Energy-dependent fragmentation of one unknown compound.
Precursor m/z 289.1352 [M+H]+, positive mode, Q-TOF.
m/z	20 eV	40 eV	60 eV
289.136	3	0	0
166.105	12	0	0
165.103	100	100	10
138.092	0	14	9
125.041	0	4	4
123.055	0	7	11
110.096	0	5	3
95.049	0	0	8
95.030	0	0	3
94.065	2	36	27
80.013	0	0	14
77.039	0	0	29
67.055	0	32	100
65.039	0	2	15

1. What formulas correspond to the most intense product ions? 138.092 C8H12NO+, 123.055 C6H7N2O+, 94.065 C6H8N+, 80.013 C4H2NO+, 77.039 C6H5+, 67.055 C5H7+, 65.039 C5H5+
2. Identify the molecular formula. C16H17FN2O2
3. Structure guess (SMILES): N#CC1(C(=O)N2CCOc3c(F)cccc3C2)CCCC1
